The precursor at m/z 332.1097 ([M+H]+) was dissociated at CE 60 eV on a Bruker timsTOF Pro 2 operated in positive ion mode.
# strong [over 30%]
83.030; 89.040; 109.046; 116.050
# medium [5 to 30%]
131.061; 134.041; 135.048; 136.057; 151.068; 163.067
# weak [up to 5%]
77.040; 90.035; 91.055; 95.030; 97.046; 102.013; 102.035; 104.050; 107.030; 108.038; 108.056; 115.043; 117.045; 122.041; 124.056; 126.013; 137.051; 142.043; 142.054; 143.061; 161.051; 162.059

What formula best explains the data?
C14H14FN7S
Assigned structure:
Cc1ccc(F)c(-n2nnnc2CSc2nncn2C2CC2)c1
